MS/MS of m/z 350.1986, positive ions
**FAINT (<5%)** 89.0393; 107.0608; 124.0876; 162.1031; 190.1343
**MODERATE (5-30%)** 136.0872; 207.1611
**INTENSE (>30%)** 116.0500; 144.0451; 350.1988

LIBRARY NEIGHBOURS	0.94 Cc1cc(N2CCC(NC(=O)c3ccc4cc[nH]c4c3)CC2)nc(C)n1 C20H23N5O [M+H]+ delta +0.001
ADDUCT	[M+H]+
FORMULA	C20H23N5O
PRECURSOR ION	C20H24N5O+
NAME	N-[1-(2,6-dimethylpyrimidin-4-yl)piperidin-4-yl]-1H-indole-5-carboxamide
SMILES	c1c(C(=O)NC2CCN(c3cc(C)nc(C)n3)CC2)ccc2[nH]ccc12
INSTRUMENT	Bruker timsTOF Pro 2
COLLISION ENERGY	20/40/60 eV combined
